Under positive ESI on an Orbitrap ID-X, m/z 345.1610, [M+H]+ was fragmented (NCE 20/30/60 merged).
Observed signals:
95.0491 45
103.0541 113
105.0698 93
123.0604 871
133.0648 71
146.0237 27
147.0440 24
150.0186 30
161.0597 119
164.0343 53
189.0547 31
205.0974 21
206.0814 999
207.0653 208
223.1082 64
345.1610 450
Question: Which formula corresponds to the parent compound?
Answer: C19H21FN2O3
Question: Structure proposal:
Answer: Cc1ccc(CNC(=O)c2coc3c2C(=O)NCC(C)(C)C3)cc1F
Question: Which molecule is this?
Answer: N-[(3-fluoro-4-methylphenyl)methyl]-7,7-dimethyl-4-oxo-4H,5H,6H,7H,8H-furo[3,2-c]azepine-3-carboxamide
